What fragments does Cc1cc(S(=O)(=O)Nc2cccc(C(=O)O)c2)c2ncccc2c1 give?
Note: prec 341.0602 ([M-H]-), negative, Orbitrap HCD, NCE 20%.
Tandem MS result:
DOMINANT (> 30 %): 341.0597 [C17H13N2O4S-]. INTERMEDIATE (5–30 %): 205.0196 [C10H7NO2S-]	249.1027	297.0698 [C16H13N2O2S-]. MINOR (≤ 5 %): 135.0321 [C7H5NO2-]	233.1077.
